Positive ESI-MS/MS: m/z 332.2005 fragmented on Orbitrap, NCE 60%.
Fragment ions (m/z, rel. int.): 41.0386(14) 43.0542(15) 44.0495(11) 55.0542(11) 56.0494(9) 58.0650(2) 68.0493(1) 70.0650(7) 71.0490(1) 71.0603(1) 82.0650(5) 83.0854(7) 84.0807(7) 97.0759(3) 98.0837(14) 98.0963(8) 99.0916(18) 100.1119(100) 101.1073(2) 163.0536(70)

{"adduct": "[M+H]+", "neutral_mass": "331.1930", "precursor_ion": "C15H30N3O3S+", "fragments": "163.0536 C5H11N2O2S+, 100.1119 C6H14N+, 99.0916 C5H11N2+, 98.0837 C5H10N2+, 43.0542 C3H7+", "formula": "C15H29N3O3S", "groups": "amide; sulfonamide; piperidine", "smiles": "CC(C)C(=O)N1CCCN(S(=O)(=O)N2CCCCC2C)CC1"}
